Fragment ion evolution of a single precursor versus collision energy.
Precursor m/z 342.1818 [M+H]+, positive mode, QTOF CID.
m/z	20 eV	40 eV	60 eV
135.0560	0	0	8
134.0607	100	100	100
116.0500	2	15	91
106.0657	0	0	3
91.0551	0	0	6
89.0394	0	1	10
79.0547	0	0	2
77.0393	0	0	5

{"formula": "C19H23N3O3", "smiles": "CC(C)(C)n1nc(C(=O)OCc2ccccc2C(N)=O)cc1C1CC1"}
